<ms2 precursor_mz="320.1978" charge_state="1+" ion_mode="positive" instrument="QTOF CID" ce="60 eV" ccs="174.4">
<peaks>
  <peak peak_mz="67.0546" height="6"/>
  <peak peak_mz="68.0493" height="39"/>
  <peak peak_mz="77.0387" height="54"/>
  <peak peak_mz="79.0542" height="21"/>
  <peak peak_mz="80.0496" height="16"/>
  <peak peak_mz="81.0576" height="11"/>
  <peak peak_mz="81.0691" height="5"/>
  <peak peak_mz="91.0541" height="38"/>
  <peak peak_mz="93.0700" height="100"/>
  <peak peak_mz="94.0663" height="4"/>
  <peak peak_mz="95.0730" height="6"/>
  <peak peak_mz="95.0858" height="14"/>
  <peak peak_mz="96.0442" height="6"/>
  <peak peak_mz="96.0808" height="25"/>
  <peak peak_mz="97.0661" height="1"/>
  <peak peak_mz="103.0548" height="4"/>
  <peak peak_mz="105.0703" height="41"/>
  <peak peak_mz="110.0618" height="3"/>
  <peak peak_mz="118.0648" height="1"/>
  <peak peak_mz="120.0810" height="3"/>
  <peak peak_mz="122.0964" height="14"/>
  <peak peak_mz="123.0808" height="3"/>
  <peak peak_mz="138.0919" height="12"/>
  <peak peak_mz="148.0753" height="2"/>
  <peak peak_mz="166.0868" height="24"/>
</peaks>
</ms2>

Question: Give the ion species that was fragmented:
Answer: [M+H]+
Question: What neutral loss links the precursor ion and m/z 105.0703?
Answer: C9H17N3O3
Question: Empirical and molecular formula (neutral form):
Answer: C17H25N3O3
Question: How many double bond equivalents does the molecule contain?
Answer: 7
Question: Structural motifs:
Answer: alcohol, urea, pyrrolidine
Question: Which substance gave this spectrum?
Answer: N-[1-(3,5-dimethyl-1,2-oxazol-4-yl)propyl]-2-hydroxy-4-azatricyclo[4.2.1.0,3,7]nonane-4-carboxamide
Question: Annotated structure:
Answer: CCC(NC(=O)N1CC2CC3CC2C1C3O)c1c(C)noc1C
